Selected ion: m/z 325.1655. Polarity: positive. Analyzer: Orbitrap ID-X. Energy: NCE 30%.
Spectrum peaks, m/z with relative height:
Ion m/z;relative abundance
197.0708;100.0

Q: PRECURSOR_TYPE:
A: [M+H]+
Q: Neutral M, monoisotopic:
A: 324.1586
Q: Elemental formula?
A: C18H20N4O2
Q: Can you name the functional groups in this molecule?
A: amide; benzene ring
Q: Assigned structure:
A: Cc1ccc(-c2ccc(C(=O)NC3CCC(C(N)=O)C3)cc2)nn1
